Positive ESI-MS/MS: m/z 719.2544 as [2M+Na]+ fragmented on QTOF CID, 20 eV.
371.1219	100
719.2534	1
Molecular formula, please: C17H20N2O6. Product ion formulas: 371.1219 C17H20N2NaO6+.
